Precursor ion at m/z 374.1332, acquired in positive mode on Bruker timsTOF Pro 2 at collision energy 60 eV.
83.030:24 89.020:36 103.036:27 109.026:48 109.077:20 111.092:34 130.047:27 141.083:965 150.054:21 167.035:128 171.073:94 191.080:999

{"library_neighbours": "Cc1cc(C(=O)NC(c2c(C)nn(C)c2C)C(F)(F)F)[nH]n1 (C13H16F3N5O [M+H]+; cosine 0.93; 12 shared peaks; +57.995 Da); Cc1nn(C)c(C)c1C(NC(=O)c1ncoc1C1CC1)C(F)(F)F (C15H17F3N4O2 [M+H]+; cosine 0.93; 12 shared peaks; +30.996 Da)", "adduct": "[M+H]+", "candidate_formulas": "C14H23F3NO5P (-1.8 ppm), C21H24ClNOS (-2.1 ppm), C16H18F3N3O4 (+2.6 ppm), C11H25ClN5O5P (-6.1 ppm), C14H18ClF2N7O (+8.0 ppm); 99 CHNOPSFCl formulas within 10 ppm", "formula": "C16H18F3N3O4", "precursor_ion": "C16H19F3N3O4+", "fragments": "191.080 C8H10F3N2+; 167.035 C8H7O4+; 111.092 C6H11N2+", "smiles": "CCc1oc(C(=O)NC(c2c(C)nn(C)c2C)C(F)(F)F)cc1C(=O)O", "name": "2-ethyl-5-{[2,2,2-trifluoro-1-(1,3,5-trimethyl-1H-pyrazol-4-yl)ethyl]carbamoyl}furan-3-carboxylic acid"}
